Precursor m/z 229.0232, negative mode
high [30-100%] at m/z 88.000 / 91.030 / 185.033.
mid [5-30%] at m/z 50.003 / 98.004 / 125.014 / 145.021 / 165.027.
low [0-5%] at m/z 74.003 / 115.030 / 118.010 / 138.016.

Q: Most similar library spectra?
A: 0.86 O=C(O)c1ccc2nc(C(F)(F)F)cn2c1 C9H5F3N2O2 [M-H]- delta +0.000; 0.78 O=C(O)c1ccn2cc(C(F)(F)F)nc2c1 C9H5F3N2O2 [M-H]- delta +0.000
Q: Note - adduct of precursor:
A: [M-H]-
Q: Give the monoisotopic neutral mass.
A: 230.0303
Q: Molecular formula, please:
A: C9H5F3N2O2
Q: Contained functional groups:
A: carboxylic acid; pyridine; imidazole; trifluoromethyl
Q: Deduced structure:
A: c1cccc2nc(C(F)(F)F)c(C(=O)O)n12
Q: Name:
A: 2-(trifluoromethyl)imidazo[1,2-a]pyridine-3-carboxylic acid
Q: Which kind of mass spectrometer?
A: Orbitrap ID-X
Q: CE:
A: 60% (normalized)
